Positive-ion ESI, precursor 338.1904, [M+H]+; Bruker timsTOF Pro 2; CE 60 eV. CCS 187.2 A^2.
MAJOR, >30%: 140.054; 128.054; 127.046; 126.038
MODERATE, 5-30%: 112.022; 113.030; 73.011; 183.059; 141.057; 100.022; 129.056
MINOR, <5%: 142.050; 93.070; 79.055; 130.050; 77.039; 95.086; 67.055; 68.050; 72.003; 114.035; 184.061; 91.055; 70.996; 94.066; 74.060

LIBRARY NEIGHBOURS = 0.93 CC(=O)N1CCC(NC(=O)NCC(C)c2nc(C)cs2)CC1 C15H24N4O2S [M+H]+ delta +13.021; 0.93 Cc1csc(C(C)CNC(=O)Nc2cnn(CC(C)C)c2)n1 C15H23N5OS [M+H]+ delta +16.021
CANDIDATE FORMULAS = C17H27N3O2S (+2.2 ppm), C22H24FNO (-3.2 ppm), C14H26ClF2N5 (-4.0 ppm), C13H27N3O7 (-5.3 ppm), C16H26F3NO3 (-9.9 ppm); 30 CHNOPSFCl formulas within 10 ppm
FORMULA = C17H27N3O2S
FRAGMENTS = 140.054 C7H10NS+, 128.054 C6H10NS+, 127.046 C6H9NS+
GROUPS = urea; thiazole
SMILES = Cc1csc(C(C)CNC(=O)NC2CCOC3(CCCC3)C2)n1
